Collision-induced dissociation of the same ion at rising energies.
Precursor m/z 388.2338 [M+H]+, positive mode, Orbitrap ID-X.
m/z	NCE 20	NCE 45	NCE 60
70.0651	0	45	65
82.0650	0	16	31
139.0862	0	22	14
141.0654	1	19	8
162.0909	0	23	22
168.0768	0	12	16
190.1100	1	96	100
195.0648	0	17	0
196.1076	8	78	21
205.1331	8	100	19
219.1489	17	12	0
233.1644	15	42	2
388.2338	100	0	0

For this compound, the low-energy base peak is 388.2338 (C20H30N5O3+) and the high-energy base peak is 190.1100 (C11H14N2O+).
Note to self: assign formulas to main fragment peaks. 233.1644 C14H21N2O+, 219.1489 C13H19N2O+, 205.1331 C12H17N2O+, 196.1076 C9H14N3O2+, 190.1100 C11H14N2O+, 168.0768 C7H10N3O2+, 162.0909 C10H12NO+, 141.0654 C6H9N2O2+
Write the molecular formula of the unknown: C20H29N5O3
SMILES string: Cn1c(=O)cc(NCCCN2CCN(c3ccccc3OC)CC2)n(C)c1=O
What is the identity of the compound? urapidil
